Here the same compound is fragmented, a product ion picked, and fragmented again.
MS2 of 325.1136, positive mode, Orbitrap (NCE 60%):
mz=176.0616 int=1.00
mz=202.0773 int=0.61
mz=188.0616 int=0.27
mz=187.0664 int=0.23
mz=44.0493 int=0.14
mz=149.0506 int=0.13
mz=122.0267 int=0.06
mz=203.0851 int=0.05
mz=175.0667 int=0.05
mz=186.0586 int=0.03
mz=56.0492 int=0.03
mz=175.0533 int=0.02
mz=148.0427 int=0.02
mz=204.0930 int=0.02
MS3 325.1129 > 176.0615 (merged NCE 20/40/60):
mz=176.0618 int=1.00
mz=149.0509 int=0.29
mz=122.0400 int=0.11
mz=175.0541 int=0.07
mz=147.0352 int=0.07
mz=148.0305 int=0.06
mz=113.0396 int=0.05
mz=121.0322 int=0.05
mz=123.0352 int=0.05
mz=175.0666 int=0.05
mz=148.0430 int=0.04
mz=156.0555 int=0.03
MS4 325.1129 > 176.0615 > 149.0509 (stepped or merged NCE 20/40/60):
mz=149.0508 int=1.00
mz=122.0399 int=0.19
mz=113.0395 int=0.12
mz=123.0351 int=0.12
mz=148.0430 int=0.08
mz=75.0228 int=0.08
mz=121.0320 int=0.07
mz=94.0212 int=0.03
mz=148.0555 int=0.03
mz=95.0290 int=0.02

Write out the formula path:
C14H18FN4O2S+ -(C5H11NO2S)-> C9H7FN3+ -(CHN)-> C8H6FN2+
Which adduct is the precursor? [M+H]+. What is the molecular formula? C14H17FN4O2S. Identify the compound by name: N-{[1-(7-fluoroquinazolin-4-yl)azetidin-3-yl]methyl}-N-methylmethanesulfonamide. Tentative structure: CN(CC1CN(c2ncnc3cc(F)ccc23)C1)S(C)(=O)=O.
